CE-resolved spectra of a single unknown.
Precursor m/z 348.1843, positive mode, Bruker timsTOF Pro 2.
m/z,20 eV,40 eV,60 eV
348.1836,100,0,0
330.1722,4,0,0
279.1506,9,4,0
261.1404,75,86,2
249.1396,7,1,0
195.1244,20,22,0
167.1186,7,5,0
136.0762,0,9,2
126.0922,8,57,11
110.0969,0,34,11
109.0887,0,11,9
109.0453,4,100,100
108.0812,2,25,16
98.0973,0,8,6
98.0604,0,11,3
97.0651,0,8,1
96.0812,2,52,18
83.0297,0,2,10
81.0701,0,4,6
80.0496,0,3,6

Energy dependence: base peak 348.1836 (C17H23FN5O2+) at low CE -> 109.0453 (C7H6F+) at high CE.
Adduct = [M+H]+
Fragments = 261.1404 C15H18FN2O+; 195.1244 C9H15N4O+; 126.0922 C7H12NO+; 110.0969 C7H12N+; 109.0453 C7H6F+; 108.0812 C7H10N+; 98.0604 C5H8NO+; 96.0812 C6H10N+
Formula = C17H22FN5O2
Smiles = O=C(CN1CCCC(O)(Cn2ccnn2)C1)NCc1ccc(F)cc1
